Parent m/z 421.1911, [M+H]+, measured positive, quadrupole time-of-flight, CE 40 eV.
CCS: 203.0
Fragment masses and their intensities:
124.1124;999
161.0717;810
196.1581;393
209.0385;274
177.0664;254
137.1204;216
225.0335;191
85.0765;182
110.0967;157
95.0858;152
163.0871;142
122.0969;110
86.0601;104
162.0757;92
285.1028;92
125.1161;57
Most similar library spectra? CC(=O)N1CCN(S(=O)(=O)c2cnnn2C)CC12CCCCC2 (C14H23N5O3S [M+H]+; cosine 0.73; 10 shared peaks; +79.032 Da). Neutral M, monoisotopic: 420.1831. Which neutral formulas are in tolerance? C20H28N4O4S (+1.7 ppm), C23H24F4N2O (+3.2 ppm), C16H32F3N2O3PS (+3.5 ppm); 144 CHNOPSFCl formulas within 10 ppm. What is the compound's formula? C20H28N4O4S. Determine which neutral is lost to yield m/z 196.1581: C9H9N2O3S. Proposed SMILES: C1CN(C(C)=O)C2(CCCCC2)CN1S(=O)(=O)c1ccc2c(c1)n(C)c(=O)n2C. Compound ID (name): 5-({1-acetyl-1,4-diazaspiro[5.5]undecan-4-yl}sulfonyl)-1,3-dimethyl-2,3-dihydro-1H-1,3-benzodiazol-2-one.
